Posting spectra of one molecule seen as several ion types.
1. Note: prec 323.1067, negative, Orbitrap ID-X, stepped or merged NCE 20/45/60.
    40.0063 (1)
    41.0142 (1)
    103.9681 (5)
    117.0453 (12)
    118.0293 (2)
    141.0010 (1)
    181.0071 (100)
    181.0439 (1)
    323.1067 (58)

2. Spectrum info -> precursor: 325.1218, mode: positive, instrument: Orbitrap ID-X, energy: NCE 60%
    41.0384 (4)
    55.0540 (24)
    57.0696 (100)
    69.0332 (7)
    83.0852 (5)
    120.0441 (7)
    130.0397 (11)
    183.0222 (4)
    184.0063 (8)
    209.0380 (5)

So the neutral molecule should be 324.1140 from 323.1067 as [M-H]-, 324.1145 from 325.1218 as [M+H]+.
FORMULA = C15H20N2O4S
FRAGMENTS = from the [M-H]- precursor, 181.0071 C7H5N2O2S-
SMILES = CC(C)(C)CC(CC(=O)O)NS(=O)(=O)c1ccccc1C#N
